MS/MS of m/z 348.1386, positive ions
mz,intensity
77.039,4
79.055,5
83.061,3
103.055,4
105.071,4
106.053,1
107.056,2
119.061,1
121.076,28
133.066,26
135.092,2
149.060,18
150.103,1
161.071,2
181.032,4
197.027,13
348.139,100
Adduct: [M+H]+
Candidate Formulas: C16H26ClNO3S (-2.5 ppm), C17H21N3O3S (+2.8 ppm), C17H21F4NS (-5.1 ppm), C18H14FN7 (+5.3 ppm); 72 CHNOPSFCl formulas within 10 ppm
Formula: C17H21N3O3S
Rdbe: 9
Smiles: CC1Cc2cc(S(=O)(=O)NCC3CCn4ccnc4C3)ccc2O1
Instrument: Bruker timsTOF Pro 2
Collision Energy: 20/40/60 eV combined
Ccs: 182.5
